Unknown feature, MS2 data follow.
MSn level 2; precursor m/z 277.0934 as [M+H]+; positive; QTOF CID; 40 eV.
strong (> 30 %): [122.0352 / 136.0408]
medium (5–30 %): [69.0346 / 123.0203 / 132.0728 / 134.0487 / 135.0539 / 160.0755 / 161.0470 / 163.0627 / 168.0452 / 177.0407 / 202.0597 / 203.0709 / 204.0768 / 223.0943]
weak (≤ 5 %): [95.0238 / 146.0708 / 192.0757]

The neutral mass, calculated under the [M+H]+ assumption, is 277.0934 - 1.0073 = 276.0861 Da.
Of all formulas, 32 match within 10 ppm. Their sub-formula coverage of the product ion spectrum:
C12H12N4O4 +1.0 ppm, 97%
C9H13FN4O5 -3.2 ppm, 92%
C10H17N2O5P -5.0 ppm, 94%
C11H15F2N2O2P +8.0 ppm, 96%
The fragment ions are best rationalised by C12H12N4O4 (delta +1.0 ppm, RDBE 9).
My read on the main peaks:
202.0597 C10H8N3O2+, loss of C2H5NO2
177.0407 C7H5N4O2+, loss of C5H8O2
163.0627 C7H7N4O+, loss of C5H6O3
161.0470 C7H5N4O+, loss of C5H8O3
136.0408 C7H6NO2+, loss of C5H7N3O2
135.0539 C7H7N2O+, loss of C5H6N2O3
134.0487 C7H6N2O+, loss of C5H7N2O3
123.0203 C5H3N2O2+, loss of C7H10N2O2
122.0352 C5H4N3O+, loss of C7H9NO3
Likely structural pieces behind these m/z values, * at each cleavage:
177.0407 *c1cc(C(=O)Nc2cnn(*)c2)no1
136.0408 *C(=O)c1cc(C2CC2)on1
123.0203 *c1cnn(CC(=O)O)c1
Confirmed: n1(CC(=O)O)cc(NC(=O)c2cc(C3CC3)on2)cn1 (C12H12N4O4).
Similar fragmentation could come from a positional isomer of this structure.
